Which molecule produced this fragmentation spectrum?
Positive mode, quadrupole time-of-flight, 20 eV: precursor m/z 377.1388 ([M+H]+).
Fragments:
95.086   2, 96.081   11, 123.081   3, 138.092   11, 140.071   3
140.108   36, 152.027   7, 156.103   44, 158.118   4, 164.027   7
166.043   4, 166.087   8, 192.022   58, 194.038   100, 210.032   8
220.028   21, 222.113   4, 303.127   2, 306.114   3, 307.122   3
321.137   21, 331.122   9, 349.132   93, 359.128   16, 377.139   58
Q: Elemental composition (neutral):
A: C18H21ClN4O3
Q: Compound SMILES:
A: Cc1c(C(=O)N2CCCC(CCC(=O)O)C2)nnn1-c1ccccc1Cl
